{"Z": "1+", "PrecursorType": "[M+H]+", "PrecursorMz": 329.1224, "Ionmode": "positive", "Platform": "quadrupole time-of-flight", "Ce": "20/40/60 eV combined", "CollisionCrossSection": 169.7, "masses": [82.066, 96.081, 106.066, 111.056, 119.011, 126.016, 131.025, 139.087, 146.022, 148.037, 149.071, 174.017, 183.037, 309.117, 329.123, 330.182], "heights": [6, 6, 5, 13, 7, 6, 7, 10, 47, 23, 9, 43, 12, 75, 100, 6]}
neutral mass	328.1147
precursor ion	C14H16F3N4O2+
fragments	309.117 C14H15F2N4O2+; 174.017 C7H3F3NO+; 149.071 C8H9N2O+; 148.037 C6H5F3N+; 146.022 C6H3F3N+; 106.066 C7H8N+; 96.081 C6H10N+; 82.066 C5H8N+
neutral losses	FH (hydrogen fluoride) to 309.117
formula	C14H15F3N4O2
rdbe	8
groups	amide, urea, pyridine, piperidine, trifluoromethyl
smiles	CN1C(=O)NC2CN(C(=O)c3ccncc3C(F)(F)F)CCC21
name	(3aR,7aS)-1-methyl-5-[3-(trifluoromethyl)pyridine-4-carbonyl]-octahydro-1H-imidazo[4,5-c]pyridin-2-one
